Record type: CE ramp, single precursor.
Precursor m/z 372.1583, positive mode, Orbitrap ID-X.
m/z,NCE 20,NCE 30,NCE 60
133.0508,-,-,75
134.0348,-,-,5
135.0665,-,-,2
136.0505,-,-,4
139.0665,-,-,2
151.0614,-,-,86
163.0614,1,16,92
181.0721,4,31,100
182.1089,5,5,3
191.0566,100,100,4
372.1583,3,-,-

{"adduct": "[M+H]+", "fragments": "191.0566 C8H7N4O2+; 163.0614 C7H7N4O+; 151.0614 C6H7N4O+; 133.0508 C6H5N4+", "formula": "C17H18FN7O2", "smiles": "Cn1ncc2c(=O)n(CC(=O)N3CCN(c4cncc(F)c4)CC3)cnc21"}
